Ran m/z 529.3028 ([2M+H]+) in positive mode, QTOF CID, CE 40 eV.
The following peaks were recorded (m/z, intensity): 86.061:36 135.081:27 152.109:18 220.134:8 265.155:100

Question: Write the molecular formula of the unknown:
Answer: C14H20N2O3
Question: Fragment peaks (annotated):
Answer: 265.155 C14H21N2O3+, 220.134 C13H18NO2+, 152.109 C9H14NO+, 135.081 C9H11O+, 86.061 C4H8NO+
Question: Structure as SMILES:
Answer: CCOc1cccc(CNC(=O)C2CC(O)CN2)c1
